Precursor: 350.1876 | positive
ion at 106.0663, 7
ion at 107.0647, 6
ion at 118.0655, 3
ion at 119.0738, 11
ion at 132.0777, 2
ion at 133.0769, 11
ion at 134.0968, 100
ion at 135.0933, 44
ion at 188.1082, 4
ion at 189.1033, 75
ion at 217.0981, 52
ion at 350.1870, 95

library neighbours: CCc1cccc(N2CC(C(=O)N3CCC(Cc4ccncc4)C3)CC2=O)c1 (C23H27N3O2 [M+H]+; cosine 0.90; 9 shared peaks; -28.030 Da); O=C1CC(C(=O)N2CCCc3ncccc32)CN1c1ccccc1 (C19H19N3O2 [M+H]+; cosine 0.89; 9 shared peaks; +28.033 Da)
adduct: [M+H]+
candidate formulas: C18H24FN3O3 (+0.4 ppm), C16H26F3N3S (+1.1 ppm), C21H23N3O2 (+3.7 ppm), C15H28FN3O3S (-9.2 ppm); 38 CHNOPSFCl formulas within 10 ppm
formula: C21H23N3O2
groups: amide, lactam, benzene ring, pyridine
smiles: CCc1ccc(N2CC(C(=O)N3CCCc4ncccc43)CC2=O)cc1
name: 1-(4-ethylphenyl)-4-(1,2,3,4-tetrahydro-1,5-naphthyridine-1-carbonyl)pyrrolidin-2-one
instrument: Bruker timsTOF Pro 2
collision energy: stepped 20/40/60 eV
ccs: 198.6
